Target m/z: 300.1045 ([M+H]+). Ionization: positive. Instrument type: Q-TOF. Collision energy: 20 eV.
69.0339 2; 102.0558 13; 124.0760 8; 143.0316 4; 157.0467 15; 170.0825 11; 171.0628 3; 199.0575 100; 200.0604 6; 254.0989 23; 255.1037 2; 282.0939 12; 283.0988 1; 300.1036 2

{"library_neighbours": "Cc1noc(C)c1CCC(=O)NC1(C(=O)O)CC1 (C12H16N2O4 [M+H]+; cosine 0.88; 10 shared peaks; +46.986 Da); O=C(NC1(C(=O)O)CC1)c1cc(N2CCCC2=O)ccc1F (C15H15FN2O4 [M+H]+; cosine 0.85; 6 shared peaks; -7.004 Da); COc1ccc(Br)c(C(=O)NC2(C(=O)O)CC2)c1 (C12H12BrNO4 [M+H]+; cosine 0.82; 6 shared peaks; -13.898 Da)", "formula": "C14H15F2NO4", "fragments": "254.0989 C13H14F2NO2+, 199.0575 C10H9F2O2+, 157.0467 C8H7F2O+", "neutral_losses": "CH2O2 (formic acid (or H2O + CO)) to 254.0989", "smiles": "O=C(CCCOc1ccc(F)cc1F)NC1(C(=O)O)CC1"}
